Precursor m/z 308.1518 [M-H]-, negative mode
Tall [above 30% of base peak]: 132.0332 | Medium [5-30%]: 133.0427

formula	C17H19N5O
fragments	133.0427 C7H5N2O-
smiles	Cc1ccc(N2CCCC(Nc3nc4ccccc4o3)C2)nn1
name	N-[1-(6-methylpyridazin-3-yl)piperidin-3-yl]-1,3-benzoxazol-2-amine
instrument	Bruker timsTOF Pro 2
collision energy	40 eV
ccs	176.1
